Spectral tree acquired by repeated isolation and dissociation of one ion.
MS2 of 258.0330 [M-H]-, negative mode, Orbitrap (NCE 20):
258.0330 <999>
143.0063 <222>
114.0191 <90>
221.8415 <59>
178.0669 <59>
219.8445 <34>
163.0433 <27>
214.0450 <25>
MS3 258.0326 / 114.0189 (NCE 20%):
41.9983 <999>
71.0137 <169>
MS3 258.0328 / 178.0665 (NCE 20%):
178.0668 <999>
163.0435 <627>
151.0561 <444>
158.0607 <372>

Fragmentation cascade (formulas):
C11H10ClFNO3-, minus C7H6ClF gives C4H4NO3-
C11H10ClFNO3-, minus CHClO2 gives C10H9FNO-
formula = C11H11ClFNO3
smiles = Cc1cc(C(=O)NC(C)C(=O)O)c(Cl)cc1F
